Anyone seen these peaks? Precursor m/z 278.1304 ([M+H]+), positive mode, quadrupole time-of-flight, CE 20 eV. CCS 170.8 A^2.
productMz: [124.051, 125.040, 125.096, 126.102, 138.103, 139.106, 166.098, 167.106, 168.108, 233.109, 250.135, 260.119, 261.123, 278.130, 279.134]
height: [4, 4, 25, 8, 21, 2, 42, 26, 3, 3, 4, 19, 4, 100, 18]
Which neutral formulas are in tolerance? C15H20NO2P (-0.2 ppm), C6H18ClF2N7O (+0.7 ppm), C14H16FN3O2 (+1.7 ppm), C9H17ClFN7 (+4.8 ppm); 17 CHNOPSFCl formulas within 10 ppm. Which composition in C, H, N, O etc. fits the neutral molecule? C14H16FN3O2. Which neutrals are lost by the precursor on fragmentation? H2O (water) to 260.119, CO (carbon monoxide) to 250.135. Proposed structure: CC(C)c1cc(NC(=O)COc2ccc(F)cc2)[nH]n1.
